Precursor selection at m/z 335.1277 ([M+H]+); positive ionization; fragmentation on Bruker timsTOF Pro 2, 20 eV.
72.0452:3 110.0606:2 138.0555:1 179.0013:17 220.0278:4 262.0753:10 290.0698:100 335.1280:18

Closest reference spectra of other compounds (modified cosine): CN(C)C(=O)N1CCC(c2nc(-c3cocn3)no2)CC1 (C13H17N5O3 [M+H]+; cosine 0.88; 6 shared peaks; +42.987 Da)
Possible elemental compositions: C11H16F2N6O4 (+0.9 ppm), C10H23FN2O7S (-1.7 ppm), C16H19ClN4O2 (+2.3 ppm), C14H15F5N4 (-3.8 ppm), C13H22F4O3S (-6.4 ppm); 76 CHNOPSFCl formulas within 10 ppm
Candidate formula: C16H19ClN4O2
Parent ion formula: C16H20ClN4O2+
Write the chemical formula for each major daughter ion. 290.0698 C14H13ClN3O2+, 262.0753 C13H13ClN3O+, 179.0013 C8H4ClN2O+
What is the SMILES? CN(C)C(=O)N1CCC(c2nc(-c3cccc(Cl)c3)no2)CC1
